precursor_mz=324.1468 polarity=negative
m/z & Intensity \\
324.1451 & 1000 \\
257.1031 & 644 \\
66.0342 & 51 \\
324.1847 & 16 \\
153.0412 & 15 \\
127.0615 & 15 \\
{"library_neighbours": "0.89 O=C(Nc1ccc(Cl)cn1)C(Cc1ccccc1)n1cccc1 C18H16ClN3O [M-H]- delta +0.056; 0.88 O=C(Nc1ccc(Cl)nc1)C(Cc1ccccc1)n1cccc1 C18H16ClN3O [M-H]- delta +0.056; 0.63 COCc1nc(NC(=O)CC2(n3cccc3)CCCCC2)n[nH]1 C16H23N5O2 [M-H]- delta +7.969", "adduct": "[M-H]-", "neutral_mass": "325.1539", "formula": "C17H19N5O2", "rdbe": "11", "smiles": "c1cccc(C(CC(=O)Nc2n[nH]c(COC)n2)n2cccc2)c1", "name": "N-(3-(methoxymethyl)-1H-1,2,4-triazol-5-yl)-3-phenyl-3-(1H-pyrrol-1-yl)propanamide", "instrument": "Orbitrap ID-X", "collision_energy": "NCE 20"}
